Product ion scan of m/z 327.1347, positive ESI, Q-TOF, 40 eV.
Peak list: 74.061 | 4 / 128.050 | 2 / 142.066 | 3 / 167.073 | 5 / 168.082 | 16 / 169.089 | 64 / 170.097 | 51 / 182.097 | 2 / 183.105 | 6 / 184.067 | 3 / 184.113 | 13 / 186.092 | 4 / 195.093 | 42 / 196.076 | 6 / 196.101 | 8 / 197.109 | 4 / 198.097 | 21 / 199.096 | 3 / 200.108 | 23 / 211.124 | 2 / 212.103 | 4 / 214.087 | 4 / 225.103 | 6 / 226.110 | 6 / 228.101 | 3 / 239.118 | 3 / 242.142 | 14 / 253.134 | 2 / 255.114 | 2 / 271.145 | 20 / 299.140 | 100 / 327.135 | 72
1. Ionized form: [M+H]+
2. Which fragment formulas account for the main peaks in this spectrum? 299.140 C17H19N2O3+, 170.097 C12H12N+, 169.089 C12H11N+
3. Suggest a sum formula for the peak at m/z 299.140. C17H19N2O3+
4. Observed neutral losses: CO (carbon monoxide) to 299.140
5. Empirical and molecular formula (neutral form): C18H18N2O4
6. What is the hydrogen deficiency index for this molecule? 11
7. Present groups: carboxylic acid; amide; benzene ring; pyridine; morpholine
8. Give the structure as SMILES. O=C(O)C1CN(C(=O)c2cc(C3CC3)nc3ccccc23)CCO1
